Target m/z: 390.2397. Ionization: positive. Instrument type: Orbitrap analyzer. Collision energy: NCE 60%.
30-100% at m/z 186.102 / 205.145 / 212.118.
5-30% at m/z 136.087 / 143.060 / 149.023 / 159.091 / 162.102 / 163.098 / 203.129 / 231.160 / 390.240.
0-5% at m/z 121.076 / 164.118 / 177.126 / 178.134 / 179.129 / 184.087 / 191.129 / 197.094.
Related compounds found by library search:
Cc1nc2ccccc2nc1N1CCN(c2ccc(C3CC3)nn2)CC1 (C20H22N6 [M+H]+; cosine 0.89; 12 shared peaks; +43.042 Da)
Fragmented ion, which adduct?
[M+H]+
Best-fit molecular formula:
C22H27N7
Major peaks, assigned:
212.118 C13H14N3+, 205.145 C11H17N4+, 186.102 C11H12N3+, 163.098 C8H11N4+, 143.060 C9H7N2+
Compound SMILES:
Cc1cc(N2CCN(c3nc4ccccc4nc3C)CC2)nc(N2CCCC2)n1
